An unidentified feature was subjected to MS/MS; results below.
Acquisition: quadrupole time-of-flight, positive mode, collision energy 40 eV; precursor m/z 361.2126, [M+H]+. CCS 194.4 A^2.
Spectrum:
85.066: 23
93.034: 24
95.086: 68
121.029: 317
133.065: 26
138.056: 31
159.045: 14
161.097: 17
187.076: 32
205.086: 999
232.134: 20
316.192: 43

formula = C20H28N2O4
smiles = NC(=O)C1CCC(CNC(=O)c2cccc(OCC3CCCO3)c2)CC1
name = N-[(4-carbamoylcyclohexyl)methyl]-3-[(oxolan-2-yl)methoxy]benzamide
